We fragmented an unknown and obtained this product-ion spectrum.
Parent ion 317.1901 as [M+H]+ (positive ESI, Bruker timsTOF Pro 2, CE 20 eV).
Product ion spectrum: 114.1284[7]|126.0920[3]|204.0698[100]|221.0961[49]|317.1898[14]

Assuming [M+H]+, subtracting the adduct gives 317.1901 - 1.0073 = 316.1828 Da for the neutral.
The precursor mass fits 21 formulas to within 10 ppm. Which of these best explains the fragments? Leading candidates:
C15H26ClFN4 -0.6 ppm, 100%
C15H28N2O3S +2.4 ppm, 100%
C16H21FN6 +5.2 ppm, 100%
Explained-intensity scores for C15H28N2O3S and C16H21FN6 are indistinguishable; the molecular formula is C15H28N2O3S (+2.4 ppm, RDBE 3).
With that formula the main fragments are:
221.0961 C8H17N2O3S+, loss of C7H12
204.0698 C8H14NO3S+, loss of C7H15N
114.1284 C7H16N+, loss of C8H13NO3S
The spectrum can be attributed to 2-(azepan-1-yl)-N-(4-methylcyclohexyl)-2-oxoethane-1-sulfonamide, C15H28N2O3S, CC1CCC(NS(=O)(=O)CC(=O)N2CCCCCC2)CC1.
